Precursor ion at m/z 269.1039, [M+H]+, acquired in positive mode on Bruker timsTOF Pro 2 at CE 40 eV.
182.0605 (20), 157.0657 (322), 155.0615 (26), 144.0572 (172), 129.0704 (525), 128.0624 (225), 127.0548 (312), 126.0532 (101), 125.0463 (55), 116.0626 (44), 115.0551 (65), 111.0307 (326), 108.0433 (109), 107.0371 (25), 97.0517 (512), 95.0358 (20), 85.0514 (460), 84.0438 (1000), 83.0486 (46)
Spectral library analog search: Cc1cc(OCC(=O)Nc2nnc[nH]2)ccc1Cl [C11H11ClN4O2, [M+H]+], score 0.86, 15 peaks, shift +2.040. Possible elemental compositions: C11H21FO2S2 (-0.3 ppm), C14H12N4O2 (+2.2 ppm), C10H17FO7 (+3.0 ppm); 21 CHNOPSFCl formulas within 10 ppm. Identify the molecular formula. C14H12N4O2. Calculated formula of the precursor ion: C14H13N4O2+. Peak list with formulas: 157.0657 C11H9O+, 129.0704 C10H9+, 128.0624 C10H8+, 127.0548 C10H7+, 115.0551 C9H7+, 111.0307 C3H3N4O+, 97.0517 C3H5N4+, 85.0514 C2H5N4+. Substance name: 2-(naphthalen-1-yloxy)-N-(4H-1,2,4-triazol-3-yl)acetamide. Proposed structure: O=C(COc1cccc2ccccc12)Nc1nnc[nH]1.
